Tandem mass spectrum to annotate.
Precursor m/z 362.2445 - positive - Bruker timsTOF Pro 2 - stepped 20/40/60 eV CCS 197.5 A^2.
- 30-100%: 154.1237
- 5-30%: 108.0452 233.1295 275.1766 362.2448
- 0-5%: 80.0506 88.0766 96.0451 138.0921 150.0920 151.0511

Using [M+H]+, the arithmetic 362.2445 - 1.0073 gives 361.2372 Da for M.
10 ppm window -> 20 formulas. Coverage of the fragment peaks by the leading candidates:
C13H31N9OS 0.0 ppm, 100%
C20H31N3O3 +1.9 ppm, 100%
C16H27N9O +9.3 ppm, 99%
Explained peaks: C20H31N3O3 ties C13H31N9OS. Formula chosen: C20H31N3O3 (+1.9 ppm, RDBE 7).
Given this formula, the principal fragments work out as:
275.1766 C16H23N2O2+, loss of morpholine (C4H9NO)
233.1295 C13H17N2O2+, loss of C7H15NO
154.1237 C9H16NO+, loss of C11H16N2O2
108.0452 C6H6NO+, loss of C14H26N2O2
The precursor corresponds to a C20H31N3O3 species with structure CC(C)Oc1ccc(CNC(=O)CC2(N3CCOCC3)CCCC2)cn1.
